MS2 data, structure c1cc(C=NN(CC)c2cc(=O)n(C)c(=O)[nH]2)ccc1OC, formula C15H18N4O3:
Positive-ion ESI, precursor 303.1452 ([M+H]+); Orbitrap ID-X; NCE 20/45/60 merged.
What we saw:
68.0128:5
95.0488:4 "C6H7O+"
96.0441:4
121.0645:3
134.0598:15 "C8H8NO+"
135.0551:2
135.0677:6 "C8H9NO+"
136.0755:3 "C8H10NO+"
154.0609:58 "C6H8N3O2+"
168.0767:4 "C7H10N3O2+"
170.0924:11 "C7H12N3O2+"
303.1449:100 "C15H19N4O3+"
